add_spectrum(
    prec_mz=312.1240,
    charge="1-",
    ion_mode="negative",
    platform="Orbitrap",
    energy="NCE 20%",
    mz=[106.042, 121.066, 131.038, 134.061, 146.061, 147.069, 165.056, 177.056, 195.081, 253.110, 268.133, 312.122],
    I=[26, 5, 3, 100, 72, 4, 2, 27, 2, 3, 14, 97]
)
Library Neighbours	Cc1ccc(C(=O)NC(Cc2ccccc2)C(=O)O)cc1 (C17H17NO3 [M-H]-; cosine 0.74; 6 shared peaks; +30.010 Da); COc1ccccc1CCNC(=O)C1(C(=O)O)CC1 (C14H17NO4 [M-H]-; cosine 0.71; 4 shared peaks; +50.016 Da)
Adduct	[M-H]-
Neutral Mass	313.1314
Candidate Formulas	C16H21F2NOS (+0.3 ppm), C18H19NO4 (-0.4 ppm), C8H17F2N7O4 (+0.9 ppm), C19H15N5 (-4.7 ppm); 20 CHNOPSFCl formulas within 5 ppm
Formula	C18H19NO4
Precursor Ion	C18H18NO4-
Fragments	268.133 C17H18NO2-; 253.110 C16H15NO2-; 177.056 C10H9O3-; 147.069 C9H9NO-; 146.061 C9H8NO-; 134.061 C8H8NO-; 121.066 C8H9O-; 106.042 C7H6O-
Neutral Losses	CO2 (carbon dioxide) to 268.133
Class	Carboxylic acids and derivatives / Amino acids, peptides, and analogues
Smiles	COc1ccccc1CC(C(=O)O)N(C)C(=O)c1ccccc1
